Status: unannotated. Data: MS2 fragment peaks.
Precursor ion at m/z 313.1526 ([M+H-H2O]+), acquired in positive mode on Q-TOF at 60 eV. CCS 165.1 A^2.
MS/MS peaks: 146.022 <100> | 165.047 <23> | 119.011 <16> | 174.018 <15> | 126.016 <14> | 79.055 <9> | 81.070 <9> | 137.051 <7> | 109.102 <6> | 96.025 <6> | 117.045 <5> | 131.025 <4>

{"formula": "C16H21F3N2O2", "smiles": "CN(CC1(O)CCCCCC1)C(=O)c1ccncc1C(F)(F)F"}
